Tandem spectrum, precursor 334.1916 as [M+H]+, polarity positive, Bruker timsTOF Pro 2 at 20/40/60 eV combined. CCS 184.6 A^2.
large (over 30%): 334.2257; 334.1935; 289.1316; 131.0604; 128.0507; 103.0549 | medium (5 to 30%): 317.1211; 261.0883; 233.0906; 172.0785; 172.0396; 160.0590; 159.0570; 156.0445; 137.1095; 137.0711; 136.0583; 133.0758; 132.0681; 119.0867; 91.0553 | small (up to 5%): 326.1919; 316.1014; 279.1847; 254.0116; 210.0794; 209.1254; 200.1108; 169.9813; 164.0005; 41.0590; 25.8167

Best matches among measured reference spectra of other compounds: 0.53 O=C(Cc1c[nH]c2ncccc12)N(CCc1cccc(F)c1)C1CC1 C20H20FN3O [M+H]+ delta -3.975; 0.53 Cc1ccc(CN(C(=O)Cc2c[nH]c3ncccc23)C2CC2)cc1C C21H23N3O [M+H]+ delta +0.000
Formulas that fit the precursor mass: C21H23N3O (+0.6 ppm), C8H25F2N9OS (-8.3 ppm), C18H27N3OS (-9.5 ppm); 28 CHNOPSFCl formulas within 10 ppm
Anyone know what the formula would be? C21H23N3O
Identify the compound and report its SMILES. CN(C)Cc1ccc(CN(C)C(=O)c2ccc3ncccc3c2)cc1
What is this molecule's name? N-({4-[(dimethylamino)methyl]phenyl}methyl)-N-methylquinoline-6-carboxamide
